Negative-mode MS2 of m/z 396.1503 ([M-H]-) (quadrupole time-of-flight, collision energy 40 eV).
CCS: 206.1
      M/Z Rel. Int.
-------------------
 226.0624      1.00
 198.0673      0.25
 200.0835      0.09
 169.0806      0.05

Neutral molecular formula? C20H23N5O2S. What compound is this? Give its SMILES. C(CC)c1nc(NC(=O)Cc2c(C)nc(-c3cccnc3)[nH]c2=O)sc1CC.
